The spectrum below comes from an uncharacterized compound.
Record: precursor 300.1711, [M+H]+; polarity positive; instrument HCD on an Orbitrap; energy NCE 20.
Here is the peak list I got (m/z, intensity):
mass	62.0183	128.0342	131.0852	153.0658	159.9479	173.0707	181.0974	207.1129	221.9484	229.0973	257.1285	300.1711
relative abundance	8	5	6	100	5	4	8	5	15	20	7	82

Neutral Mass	299.1634
Precursor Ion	C17H22N3O2+
Fragments	257.1285 C15H17N2O2+, 229.0973 C13H13N2O2+, 181.0974 C9H13N2O2+, 153.0658 C7H9N2O2+, 131.0852 C10H11+
Formula	C17H21N3O2
Rdbe	9
Groups	amide; aniline nitrogen; benzene ring; piperazine
Smiles	CCC1CN(c2ccccc2)CCN1C(=O)c1coc(C)n1
